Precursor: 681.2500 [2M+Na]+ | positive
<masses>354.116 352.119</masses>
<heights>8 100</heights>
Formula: C15H23NO5S
Instrument: Bruker timsTOF Pro 2
Collision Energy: 20/40/60 eV combined
Ccs: 262.3
